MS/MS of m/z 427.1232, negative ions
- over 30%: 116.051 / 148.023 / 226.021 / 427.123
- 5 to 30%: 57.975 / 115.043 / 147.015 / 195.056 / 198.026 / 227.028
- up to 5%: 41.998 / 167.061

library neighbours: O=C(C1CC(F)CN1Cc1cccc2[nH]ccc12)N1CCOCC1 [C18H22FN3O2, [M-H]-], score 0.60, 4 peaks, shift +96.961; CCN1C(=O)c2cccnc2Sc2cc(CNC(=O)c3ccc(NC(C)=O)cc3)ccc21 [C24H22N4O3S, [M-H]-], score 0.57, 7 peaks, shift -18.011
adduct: [M-H]-
formula: C24H20N4O2S
fragments: 227.028 C12H7N2OS-; 226.021 C12H6N2OS-; 198.026 C11H6N2S-; 148.023 C8H6NS-; 147.015 C8H5NS-; 116.051 C8H6N-; 115.043 C8H5N-; 41.998 CNO-
diagnostic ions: 41.998 = cyanate
smiles: CCN1C(=O)c2cccnc2Sc2cc(CNC(=O)c3cccc4[nH]ccc34)ccc21
name: N-[(6-ETHYL-5-OXO-5,6-DIHYDROPYRIDO[2,3-B][1,5]BENZOTHIAZEPIN-9-YL)METHYL]-1H-INDOLE-4-CARBOXAMIDE
instrument: Orbitrap ID-X, MSn scans merged into one pseudo-MS2
collision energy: stepped or merged NCE 20/40/60
